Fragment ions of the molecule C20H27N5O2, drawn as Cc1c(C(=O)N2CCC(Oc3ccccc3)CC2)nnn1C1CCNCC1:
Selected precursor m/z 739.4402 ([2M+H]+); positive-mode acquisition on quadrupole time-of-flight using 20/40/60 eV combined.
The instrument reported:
(82.0662 | 5);(84.0818 | 6);(165.1034 | 6);(167.1190 | 6);(259.1446 | 4);(287.1537 | 18);(342.2176 | 12);(370.2249 | 100)
